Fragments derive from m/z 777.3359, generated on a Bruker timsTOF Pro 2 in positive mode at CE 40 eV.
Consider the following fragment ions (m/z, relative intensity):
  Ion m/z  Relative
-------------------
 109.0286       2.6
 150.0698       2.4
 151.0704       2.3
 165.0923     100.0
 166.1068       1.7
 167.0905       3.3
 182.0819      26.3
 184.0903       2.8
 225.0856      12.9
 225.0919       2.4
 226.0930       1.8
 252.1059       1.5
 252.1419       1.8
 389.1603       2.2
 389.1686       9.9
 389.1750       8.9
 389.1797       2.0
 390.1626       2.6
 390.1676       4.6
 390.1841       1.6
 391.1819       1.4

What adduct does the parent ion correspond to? [2M+H]+
Neutral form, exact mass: 388.1634
What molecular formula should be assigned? C20H24N2O6
Assign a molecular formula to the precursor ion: C40H49N4O12+
Major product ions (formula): 225.0856 C10H13N2O4+; 182.0819 C9H12NO3+; 165.0923 C10H13O2+
Identify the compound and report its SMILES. COc1ccc(OC)c(C(C)NC(=O)NCCOc2ccc3c(c2)OCO3)c1
Name: 3-[2-(1,3-dioxaindan-5-yloxy)ethyl]-1-[1-(2,5-dimethoxyphenyl)ethyl]urea
